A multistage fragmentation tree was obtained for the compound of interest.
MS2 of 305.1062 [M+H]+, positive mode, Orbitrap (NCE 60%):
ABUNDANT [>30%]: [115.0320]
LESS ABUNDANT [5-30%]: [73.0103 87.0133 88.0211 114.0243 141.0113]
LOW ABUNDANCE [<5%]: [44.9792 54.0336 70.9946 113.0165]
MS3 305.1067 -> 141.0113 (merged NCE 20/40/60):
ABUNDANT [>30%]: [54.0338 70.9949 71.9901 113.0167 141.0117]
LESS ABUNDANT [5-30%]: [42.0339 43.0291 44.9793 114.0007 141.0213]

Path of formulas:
C14H17N4O2S+ -(C9H12N2O)-> C5H5N2OS+
formula	C14H16N4O2S
smiles	CCOc1ccccc1C=NNC(=O)c1sc(N)nc1C
